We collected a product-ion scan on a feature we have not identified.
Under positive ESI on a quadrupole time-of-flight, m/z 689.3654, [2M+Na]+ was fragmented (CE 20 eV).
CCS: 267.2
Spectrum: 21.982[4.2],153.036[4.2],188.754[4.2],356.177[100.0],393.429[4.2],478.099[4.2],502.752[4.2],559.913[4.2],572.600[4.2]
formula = C18H27N3OS
groups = tertiary amine; urea; thioether; benzene ring; piperidine
smiles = c1(SC)ccccc1C(C)NC(=O)NC1CCN(CC=C)CC1
